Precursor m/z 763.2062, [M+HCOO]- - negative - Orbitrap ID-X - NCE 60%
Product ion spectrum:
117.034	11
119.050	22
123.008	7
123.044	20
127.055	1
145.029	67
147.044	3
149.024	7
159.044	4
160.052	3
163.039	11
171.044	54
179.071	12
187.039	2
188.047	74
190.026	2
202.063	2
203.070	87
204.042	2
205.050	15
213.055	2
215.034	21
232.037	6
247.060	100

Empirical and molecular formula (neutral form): C34H38O17
Give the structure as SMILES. c1c(OC)cc(=O)oc1-c1c(C)cc(OC2OC(CO)C(O)C(O)C2O)cc1OC1OC(CO)C(O)C(O)C1OC(=O)C=Cc1ccc(O)cc1
Name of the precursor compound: Aloenin B
